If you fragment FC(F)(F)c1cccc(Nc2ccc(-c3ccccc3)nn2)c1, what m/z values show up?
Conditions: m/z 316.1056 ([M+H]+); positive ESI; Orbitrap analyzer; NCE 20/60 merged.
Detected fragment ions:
m/z, norm. int., ion
95.049, 0.066, 
105.045, 0.032, 
128.049, 0.040, 
145.026, 0.057, C7H4F3+
155.060, 0.088, C10H7N2+
173.032, 0.033, 
193.057, 0.036, 
196.037, 0.049, 
223.048, 0.111, C11H6F3N2+
276.093, 0.052, C17H11FN3+
296.100, 0.033, C17H12F2N3+
316.105, 1.000, C17H13F3N3+
